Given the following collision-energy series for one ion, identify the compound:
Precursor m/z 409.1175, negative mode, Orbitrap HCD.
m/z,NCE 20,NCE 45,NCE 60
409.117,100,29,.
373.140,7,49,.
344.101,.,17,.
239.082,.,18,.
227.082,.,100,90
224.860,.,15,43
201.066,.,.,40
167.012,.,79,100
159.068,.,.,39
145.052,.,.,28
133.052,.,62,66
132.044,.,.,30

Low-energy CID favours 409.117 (C20H18ClN6O2-), whereas high-energy CID favours 167.012 (C6H4ClN4-).
- In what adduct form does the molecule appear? [M-H]-
- Which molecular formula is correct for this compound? C20H19ClN6O2
- Write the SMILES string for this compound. COC(=O)c1ccc2nc(C3CCN(c4ncnc5[nH]cc(Cl)c45)CC3)[nH]c2c1
